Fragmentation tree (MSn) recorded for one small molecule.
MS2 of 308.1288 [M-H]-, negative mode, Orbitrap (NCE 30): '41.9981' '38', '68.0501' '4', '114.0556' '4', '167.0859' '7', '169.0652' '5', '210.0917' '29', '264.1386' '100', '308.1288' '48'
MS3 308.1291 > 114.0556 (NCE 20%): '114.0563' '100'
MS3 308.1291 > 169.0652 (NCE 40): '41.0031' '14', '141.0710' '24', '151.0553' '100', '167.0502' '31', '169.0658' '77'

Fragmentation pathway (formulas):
C19H18NO3- -(C14H10O)-> C5H8NO2-
- Formula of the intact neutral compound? C19H19NO3
- SMILES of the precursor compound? O=C(O)C1CCN(C(=O)C2CC2c2ccc3ccccc3c2)C1
